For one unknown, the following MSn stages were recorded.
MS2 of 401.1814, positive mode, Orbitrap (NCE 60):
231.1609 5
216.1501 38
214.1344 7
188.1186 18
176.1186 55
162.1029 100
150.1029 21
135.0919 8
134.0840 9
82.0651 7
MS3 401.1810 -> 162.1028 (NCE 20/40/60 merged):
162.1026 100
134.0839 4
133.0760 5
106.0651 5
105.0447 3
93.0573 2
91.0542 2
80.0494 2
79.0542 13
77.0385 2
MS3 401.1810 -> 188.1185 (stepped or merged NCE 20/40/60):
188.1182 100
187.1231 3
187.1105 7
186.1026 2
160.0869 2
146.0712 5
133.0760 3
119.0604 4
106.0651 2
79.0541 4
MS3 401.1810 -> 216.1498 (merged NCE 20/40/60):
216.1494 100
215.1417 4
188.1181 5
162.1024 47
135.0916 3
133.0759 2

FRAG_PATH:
C21H26FN4OS+ -(C12H14FNOS)-> C9H12N3+
C21H26FN4OS+ -(C10H12FNOS)-> C11H14N3+
C21H26FN4OS+ -(C8H8FNOS)-> C13H18N3+
By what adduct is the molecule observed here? [M+H]+
What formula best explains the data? C21H25FN4OS
Structure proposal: O=C(CSc1ccc(F)cc1)NC1CCN(c2cc3c(nn2)CCCC3)CC1
